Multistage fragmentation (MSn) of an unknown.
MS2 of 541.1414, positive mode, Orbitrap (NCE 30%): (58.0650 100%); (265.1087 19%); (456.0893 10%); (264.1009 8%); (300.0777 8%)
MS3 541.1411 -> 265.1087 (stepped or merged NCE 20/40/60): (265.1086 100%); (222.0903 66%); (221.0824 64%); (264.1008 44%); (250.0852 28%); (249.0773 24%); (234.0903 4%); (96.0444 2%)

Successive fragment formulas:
C25H26ClN6O4S+ -(C10H13ClN2O3S)-> C15H13N4O+
By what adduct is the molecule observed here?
[M+H]+
Write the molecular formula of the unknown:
C25H25ClN6O4S
Which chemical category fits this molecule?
Organic acids and derivatives > Carboxylic acids and derivatives > Amino acids, peptides, and analogues
Output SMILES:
COc1ccc(Cl)c(Nc2nc3ccccc3nc2NS(=O)(=O)c2cccc(NC(=O)C(C)(C)N)c2)c1
Which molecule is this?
Pilaralisib
